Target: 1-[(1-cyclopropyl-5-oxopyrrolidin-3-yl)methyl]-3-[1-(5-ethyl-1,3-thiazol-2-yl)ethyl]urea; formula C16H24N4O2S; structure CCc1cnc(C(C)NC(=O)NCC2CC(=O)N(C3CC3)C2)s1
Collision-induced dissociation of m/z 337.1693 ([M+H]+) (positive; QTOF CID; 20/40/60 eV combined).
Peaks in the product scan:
ProductMz: 337.1699 183.0586 157.0797 155.1183 142.0496 140.0532 125.0296 87.0264
INTENSITY: 9 7 19 3 6 100 9 6
annotation: [C16H25N4O2S+] [C8H11N2OS+] [C7H13N2S+] [C8H15N2O+] - [C7H10NS+] [C6H7NS+] -
